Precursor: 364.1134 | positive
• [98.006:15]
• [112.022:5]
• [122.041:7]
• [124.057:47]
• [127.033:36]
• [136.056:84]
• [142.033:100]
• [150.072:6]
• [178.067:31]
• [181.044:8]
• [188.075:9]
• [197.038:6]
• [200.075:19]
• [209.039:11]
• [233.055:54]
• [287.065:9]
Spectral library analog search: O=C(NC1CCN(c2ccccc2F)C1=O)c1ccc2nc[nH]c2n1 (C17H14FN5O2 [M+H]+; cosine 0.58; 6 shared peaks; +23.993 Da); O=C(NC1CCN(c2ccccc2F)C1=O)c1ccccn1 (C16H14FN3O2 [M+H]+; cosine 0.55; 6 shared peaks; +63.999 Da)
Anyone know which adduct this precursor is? [M+H]+
Possible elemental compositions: C10H18FN9OS2 (+0.4 ppm), C17H18FN3O3S (+2.3 ppm), C11H20F3N3O5S (-4.0 ppm), C11H21Cl2F2N5O2 (+5.7 ppm); 105 CHNOPSFCl formulas within 10 ppm
Proposed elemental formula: C17H18FN3O3S
For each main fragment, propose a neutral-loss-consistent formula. 287.065 C15H12FN2OS+; 197.038 C8H9N2O2S+; 178.067 C10H9FNO+; 150.072 C9H9FN+; 136.056 C8H7FN+; 124.057 C7H7FN+; 122.041 C7H5FN+; 98.006 C4H4NS+
Please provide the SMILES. COCc1nc(CNC(=O)C2CC(=O)N(c3ccccc3F)C2)cs1
What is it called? 1-(2-fluorophenyl)-N-{[2-(methoxymethyl)-1,3-thiazol-4-yl]methyl}-5-oxopyrrolidine-3-carboxamide
MS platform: Bruker timsTOF Pro 2
CE: 40 eV
CCS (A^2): 178.1
